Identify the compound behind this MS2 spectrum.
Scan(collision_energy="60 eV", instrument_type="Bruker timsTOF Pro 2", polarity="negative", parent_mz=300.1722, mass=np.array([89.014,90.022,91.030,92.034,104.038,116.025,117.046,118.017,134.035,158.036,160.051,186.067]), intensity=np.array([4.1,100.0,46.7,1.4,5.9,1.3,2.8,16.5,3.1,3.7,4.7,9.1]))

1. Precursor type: [M-H]-
2. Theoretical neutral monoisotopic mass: 301.1790
3. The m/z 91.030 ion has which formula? C5H3N2-
4. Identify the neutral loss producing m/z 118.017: C11H20NO
5. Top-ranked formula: C17H23N3O2
6. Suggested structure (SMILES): c1[nH]c(C(=O)N2CCCC2C2CCCCC2(C)O)cc1C#N
